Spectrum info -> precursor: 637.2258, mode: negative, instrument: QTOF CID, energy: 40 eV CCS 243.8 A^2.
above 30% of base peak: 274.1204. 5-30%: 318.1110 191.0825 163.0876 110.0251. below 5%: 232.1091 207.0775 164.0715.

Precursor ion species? [2M-H]-
Predicted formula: C15H17N3O5
Formula, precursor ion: C30H33N6O10-
Putative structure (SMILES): CC(C)C(NC(=O)c1ccc(C(=O)O)o1)c1nc(C2CC2)no1
